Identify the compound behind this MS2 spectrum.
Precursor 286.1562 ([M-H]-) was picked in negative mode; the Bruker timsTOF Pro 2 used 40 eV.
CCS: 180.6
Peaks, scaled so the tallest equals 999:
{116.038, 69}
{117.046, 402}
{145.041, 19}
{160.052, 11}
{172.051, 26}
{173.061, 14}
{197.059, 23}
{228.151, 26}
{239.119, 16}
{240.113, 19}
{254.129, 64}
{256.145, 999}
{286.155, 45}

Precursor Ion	C16H20N3O2-
Formula	C16H21N3O2
Groups	amide; alcohol; benzene ring; imidazole
Smiles	CC1CCCN(C(=O)c2cccc3[nH]c(CO)nc23)CC1
